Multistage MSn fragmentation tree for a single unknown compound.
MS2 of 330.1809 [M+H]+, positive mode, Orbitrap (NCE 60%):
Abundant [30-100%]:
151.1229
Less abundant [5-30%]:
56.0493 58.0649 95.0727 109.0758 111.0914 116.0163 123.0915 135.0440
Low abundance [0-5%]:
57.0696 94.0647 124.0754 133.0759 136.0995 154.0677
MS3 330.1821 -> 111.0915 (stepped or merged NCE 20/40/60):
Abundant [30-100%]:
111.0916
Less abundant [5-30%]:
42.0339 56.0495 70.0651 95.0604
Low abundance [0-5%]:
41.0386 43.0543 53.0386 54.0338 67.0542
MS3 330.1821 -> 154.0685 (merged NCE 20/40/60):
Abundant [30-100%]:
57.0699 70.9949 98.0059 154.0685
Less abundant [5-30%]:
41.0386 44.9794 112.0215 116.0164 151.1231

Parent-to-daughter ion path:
C18H24N3O3+ -(C12H13NO3)-> C6H11N2+
{"formula": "C18H23N3O3", "smiles": "CCC(NC(=O)Cc1cccc(C(=O)O)c1)c1c(C)nn(C)c1C"}
